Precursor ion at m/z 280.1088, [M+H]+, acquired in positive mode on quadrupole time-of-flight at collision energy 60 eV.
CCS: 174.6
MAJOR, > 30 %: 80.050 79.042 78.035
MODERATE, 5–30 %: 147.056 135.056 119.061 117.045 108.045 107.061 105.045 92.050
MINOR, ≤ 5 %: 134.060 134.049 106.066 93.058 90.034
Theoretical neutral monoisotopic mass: 279.1008. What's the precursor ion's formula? C16H14N3O2+. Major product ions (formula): 117.045 C7H5N2+; 108.045 C6H6NO+; 80.050 C5H6N+; 79.042 C5H5N+; 78.035 C5H4N+. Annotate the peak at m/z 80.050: C5H6N+. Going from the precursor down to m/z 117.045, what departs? C9H9NO2. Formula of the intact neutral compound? C16H13N3O2. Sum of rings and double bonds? 12. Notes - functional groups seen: amide; nitrile; benzene ring; pyridine. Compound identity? 4-{[1-(pyridine-3-carbonyl)azetidin-3-yl]oxy}benzonitrile. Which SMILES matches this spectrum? N#Cc1ccc(OC2CN(C(=O)c3cccnc3)C2)cc1.
